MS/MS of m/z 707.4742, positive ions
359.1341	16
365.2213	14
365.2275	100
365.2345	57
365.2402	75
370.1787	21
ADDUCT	[2M+Na]+
FORMULA	C20H30N4O
RDBE	8
INSTRUMENT	Bruker timsTOF Pro 2
COLLISION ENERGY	60 eV
CCS	278.9
